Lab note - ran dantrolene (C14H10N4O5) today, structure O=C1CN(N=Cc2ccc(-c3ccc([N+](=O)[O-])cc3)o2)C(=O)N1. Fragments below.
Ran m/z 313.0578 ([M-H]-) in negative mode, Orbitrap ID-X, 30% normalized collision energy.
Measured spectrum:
41.998; I=100 = CNO-
200.034; I=36 = C11H6NO3-
214.050; I=8
228.040; I=14 = C11H6N3O3-
